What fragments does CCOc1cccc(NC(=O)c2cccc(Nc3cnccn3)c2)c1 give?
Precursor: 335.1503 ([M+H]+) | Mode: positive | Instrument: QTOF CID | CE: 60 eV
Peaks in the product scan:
mz|I(rel)|ion
170.072|100|C10H8N3+
169.065|28|
144.056|3|
143.061|55|
142.054|7|
130.041|3|
129.046|5|
116.050|28|C8H6N+
102.035|14|C7H4N+
92.050|13|C6H6N+
89.039|5|C7H5+
77.039|4|C6H5+
Collision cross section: 174.0
